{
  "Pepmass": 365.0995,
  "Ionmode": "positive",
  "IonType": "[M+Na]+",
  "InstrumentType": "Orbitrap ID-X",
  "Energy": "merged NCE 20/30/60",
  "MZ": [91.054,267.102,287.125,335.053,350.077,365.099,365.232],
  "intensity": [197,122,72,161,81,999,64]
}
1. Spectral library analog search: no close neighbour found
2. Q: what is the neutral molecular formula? C19H18O6
3. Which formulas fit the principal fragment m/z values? 350.077 C18H15NaO6+, 335.053 C17H12NaO6+, 267.102 C17H15O3+, 91.054 C7H7+
4. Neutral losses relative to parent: CH3 (a methyl radical) to 350.077
5. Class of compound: Phenylpropanoids and polyketides > Flavonoids > O-methylated flavonoids
6. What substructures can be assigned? methoxy; benzene ring
7. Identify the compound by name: Scutellarein tetramethyl ether
8. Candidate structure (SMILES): COc1ccc(-c2cc(=O)c3c(OC)c(OC)c(OC)cc3o2)cc1
9. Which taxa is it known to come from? Orthosiphon grandiflorus, Orthosiphon aristatus and 6 more
